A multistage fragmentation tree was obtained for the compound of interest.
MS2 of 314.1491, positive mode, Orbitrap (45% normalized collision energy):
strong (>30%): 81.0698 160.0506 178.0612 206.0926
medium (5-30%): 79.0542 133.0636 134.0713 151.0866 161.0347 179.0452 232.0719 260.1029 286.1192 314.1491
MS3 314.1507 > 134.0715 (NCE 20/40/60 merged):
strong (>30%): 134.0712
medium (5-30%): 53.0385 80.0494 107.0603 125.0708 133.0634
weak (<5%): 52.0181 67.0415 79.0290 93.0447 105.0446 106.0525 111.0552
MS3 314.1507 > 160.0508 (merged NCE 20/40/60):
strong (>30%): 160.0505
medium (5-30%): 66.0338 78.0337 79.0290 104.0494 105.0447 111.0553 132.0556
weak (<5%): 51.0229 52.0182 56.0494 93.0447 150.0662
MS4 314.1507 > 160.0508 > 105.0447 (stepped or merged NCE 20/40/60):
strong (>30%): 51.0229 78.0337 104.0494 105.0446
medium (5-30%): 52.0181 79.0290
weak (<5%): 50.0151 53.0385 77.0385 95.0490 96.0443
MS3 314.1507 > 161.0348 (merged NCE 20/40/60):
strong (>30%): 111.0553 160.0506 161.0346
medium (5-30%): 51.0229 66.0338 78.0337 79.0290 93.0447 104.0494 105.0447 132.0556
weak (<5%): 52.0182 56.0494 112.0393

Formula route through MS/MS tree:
C17H20N3O3+ -(C10H12O3)-> C7H8N3+
C17H20N3O3+ -(C9H14O2)-> C8H6N3O+ -(C2HNO)-> C6H5N2+
C17H20N3O3+ -(C9H15NO)-> C8H5N2O2+
1. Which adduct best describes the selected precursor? [M+H]+
2. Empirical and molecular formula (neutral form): C17H19N3O3
3. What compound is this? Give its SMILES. CCOC(=O)c1cnn2ccc(NC(=O)C3CC=CCC3)cc12
